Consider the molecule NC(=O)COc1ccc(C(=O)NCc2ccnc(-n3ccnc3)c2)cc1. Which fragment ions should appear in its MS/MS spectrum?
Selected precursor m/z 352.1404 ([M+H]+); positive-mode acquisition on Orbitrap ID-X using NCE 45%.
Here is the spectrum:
        Mass    intensity
-------------------------
      69.045           25
     121.028          658
     145.064           68
     146.071           21
     158.071           74
     159.079          136
     173.082          785
     174.090          990
     178.050           42
     201.077           28
     266.117           63
     294.112          999
     295.119           59
     307.120           81
     352.141          194
